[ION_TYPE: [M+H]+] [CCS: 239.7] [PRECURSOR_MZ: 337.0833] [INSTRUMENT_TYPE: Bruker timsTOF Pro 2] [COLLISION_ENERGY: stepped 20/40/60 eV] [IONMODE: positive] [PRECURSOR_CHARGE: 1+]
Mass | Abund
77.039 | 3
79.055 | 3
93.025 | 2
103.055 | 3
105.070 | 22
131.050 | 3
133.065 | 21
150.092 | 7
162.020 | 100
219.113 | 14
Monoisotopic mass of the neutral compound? 336.0755. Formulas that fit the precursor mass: C17H17ClO5 (-1.3 ppm), C13H15F3N2O3S (+1.4 ppm), C11H18ClN4O4P (+1.8 ppm), C18H13ClN4O (-5.3 ppm); 104 CHNOPSFCl formulas within 10 ppm. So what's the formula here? C13H15F3N2O3S. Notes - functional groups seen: urea; benzene ring; trifluoromethyl. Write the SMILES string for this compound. O=C(NCCS(=O)C(F)(F)F)NC1COc2ccccc2C1. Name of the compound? 1-(3,4-dihydro-2H-1-benzopyran-3-yl)-3-(2-trifluoromethanesulfinylethyl)urea.
